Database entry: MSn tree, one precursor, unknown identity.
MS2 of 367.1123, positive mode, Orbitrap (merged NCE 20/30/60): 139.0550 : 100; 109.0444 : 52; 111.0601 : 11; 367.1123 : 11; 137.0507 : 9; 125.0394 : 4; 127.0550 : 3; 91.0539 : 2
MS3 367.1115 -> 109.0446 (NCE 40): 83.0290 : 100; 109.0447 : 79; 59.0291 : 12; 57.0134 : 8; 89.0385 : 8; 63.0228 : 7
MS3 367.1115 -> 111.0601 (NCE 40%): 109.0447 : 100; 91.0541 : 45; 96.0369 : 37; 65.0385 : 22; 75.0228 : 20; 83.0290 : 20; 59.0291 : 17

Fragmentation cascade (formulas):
C17H20FN2O4S+ -(C10H14N2O4S)-> C7H6F+
C17H20FN2O4S+ -(C10H12N2O4S)-> C7H8F+
Adduct	[M+H]+
Formula	C17H19FN2O4S
Smiles	COc1ccc(Cn2cccc(S(=O)(=O)N3CCCC3)c2=O)cc1F
Name	1-[(3-FLUORO-4-METHOXYPHENYL)METHYL]-3-(PYRROLIDINE-1-SULFONYL)-1,2-DIHYDROPYRIDIN-2-ONE
